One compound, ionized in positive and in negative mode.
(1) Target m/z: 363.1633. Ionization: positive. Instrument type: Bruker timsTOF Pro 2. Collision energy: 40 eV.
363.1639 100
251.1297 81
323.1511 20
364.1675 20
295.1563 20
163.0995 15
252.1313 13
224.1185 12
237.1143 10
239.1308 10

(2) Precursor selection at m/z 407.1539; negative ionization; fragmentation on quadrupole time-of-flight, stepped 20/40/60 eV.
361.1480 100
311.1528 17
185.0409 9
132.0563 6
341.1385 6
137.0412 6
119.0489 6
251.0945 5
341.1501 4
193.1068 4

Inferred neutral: 362.1560 from 363.1633 as [M+H]+; 362.1557 from 407.1539 as [M+HCOO]-
Question: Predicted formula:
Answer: C18H20F2N4O2
Question: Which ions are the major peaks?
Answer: from the [M+HCOO]- precursor, 361.1480 C18H19F2N4O2-, 341.1385 C18H18FN4O2-, 137.0412 C8H6FO-, 132.0563 C7H6N3-, 119.0489 C8H7O-
Question: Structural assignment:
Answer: FC(F)Oc1cccc(C2CN(c3cc(NC4CC4)ncn3)CCO2)c1
